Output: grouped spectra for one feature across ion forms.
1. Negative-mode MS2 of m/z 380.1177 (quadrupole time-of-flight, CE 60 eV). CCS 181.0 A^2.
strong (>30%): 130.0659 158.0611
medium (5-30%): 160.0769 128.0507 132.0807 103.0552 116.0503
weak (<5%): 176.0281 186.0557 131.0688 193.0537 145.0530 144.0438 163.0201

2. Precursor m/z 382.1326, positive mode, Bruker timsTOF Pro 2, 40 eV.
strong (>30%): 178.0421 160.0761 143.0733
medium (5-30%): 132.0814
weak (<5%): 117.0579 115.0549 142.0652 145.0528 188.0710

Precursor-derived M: 381.1250 from 380.1177 as [M-H]-, 381.1253 from 382.1326 as [M+H]+.
Which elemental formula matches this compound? C21H20ClN3O2
Which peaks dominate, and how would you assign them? from the [M+H]+ precursor, 178.0421 C10H9ClN+, 160.0761 C10H10NO+, 143.0733 C10H9N+, 132.0814 C9H10N+
Structure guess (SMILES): CN1C(=O)CC(C(=O)NCCc2c[nH]c3cc(Cl)ccc23)c2ccccc21
